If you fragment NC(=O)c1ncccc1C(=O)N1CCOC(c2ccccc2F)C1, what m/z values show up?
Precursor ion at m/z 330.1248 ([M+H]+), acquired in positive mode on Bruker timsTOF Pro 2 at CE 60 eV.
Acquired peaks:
# over 30%
93.0453, 121.0409
# 5 to 30%
78.0345, 104.0510, 105.0462, 109.0456, 137.0640, 149.0351
